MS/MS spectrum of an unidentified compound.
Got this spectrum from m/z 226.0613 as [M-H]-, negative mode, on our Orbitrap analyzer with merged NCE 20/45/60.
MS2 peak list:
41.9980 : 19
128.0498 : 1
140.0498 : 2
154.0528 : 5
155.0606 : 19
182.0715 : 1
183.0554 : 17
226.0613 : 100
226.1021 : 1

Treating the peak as [M-H]- leaves a neutral of 226.0613 + 1.0073 = 227.0686 Da.
With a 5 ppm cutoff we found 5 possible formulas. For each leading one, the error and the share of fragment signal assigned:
C7H10ClN7 -0.2 ppm, 0%
C9H13ClF3N -1.3 ppm, 0%
C7H9F4N3O +1.8 ppm, 30%
C12H9N3O2 -4.0 ppm, 100%
C5H14FN5S2 +4.9 ppm, 2%
Alternative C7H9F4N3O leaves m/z 155.0606 unexplained; C12H9N3O2 annotates it as C10H7N2-.
Of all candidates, C12H9N3O2 explains the product ions best (-4.0 ppm, RDBE 10).
Proposed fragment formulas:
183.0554 C11H7N2O-, loss of CHNO
155.0606 C10H7N2-, loss of C2HNO2
154.0528 C10H6N2-, loss of C2H2NO2
41.9980 CNO-, loss of C11H8N2O; cyanate
We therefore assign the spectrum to C1=Nc2ccccc2C1=Cc1[nH]c(=O)[nH]c1O, a compound of formula C12H9N3O2.
